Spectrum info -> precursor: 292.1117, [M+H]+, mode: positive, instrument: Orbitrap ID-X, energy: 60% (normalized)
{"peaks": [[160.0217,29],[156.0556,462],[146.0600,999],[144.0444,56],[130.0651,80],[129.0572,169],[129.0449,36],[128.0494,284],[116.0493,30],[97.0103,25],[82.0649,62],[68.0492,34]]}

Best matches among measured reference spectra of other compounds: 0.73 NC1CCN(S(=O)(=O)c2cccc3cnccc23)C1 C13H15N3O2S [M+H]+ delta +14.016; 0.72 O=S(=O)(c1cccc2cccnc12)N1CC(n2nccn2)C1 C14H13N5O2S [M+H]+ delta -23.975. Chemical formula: C14H17N3O2S. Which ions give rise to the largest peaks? 130.0651 C9H8N+, 129.0572 C9H7N+, 128.0494 C9H6N+, 82.0649 C5H8N+, 68.0492 C4H6N+. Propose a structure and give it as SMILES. O=S(=O)(c1cccc2cnccc12)N1CCC(N)CC1.
